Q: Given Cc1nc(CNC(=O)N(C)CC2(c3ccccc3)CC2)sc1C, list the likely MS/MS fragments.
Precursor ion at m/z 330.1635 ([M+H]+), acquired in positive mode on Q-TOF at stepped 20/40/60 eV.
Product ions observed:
+++ [> 30 %]	126.0381,131.0861,162.1284,169.0441
++ [5–30 %]	86.0189,91.0548,103.0549,330.1642
+ [≤ 5 %]	77.0393,85.0111,115.0551,116.0627,129.0708,188.1078
CCS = 174.5
